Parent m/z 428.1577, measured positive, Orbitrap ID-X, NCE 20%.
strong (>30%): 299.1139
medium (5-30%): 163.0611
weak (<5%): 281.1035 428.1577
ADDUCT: [M+H]+
FORMULA: C20H21N5O6
NAME: Pemetrexed (disodium hemipenta
SMILES: NC1=NC(=O)C2C(CCc3ccc(C(=O)NC(CCC(=O)O)C(=O)O)cc3)=CN=C2N1
